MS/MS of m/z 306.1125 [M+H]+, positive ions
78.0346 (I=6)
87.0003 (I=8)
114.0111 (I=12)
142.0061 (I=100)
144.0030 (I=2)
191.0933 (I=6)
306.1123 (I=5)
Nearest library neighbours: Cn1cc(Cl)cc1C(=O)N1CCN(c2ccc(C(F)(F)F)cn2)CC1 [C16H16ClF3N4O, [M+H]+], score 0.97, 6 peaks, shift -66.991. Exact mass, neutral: 305.1043. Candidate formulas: C14H16ClN5O (+2.9 ppm), C14H24ClNS2 (+4.4 ppm), C12H12FN7O2 (+5.2 ppm); 45 CHNOPSFCl formulas within 10 ppm. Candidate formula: C14H16ClN5O. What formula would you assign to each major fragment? 191.0933 C9H11N4O+, 142.0061 C6H5ClNO+, 114.0111 C5H5ClN+, 78.0346 C5H4N+. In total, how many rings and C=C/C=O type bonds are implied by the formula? 9. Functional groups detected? amide; piperazine; pyrimidine; aryl chloride. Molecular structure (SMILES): Cn1cc(Cl)cc1C(=O)N1CCN(c2ncccn2)CC1. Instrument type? Bruker timsTOF Pro 2. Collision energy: stepped 20/40/60 eV.
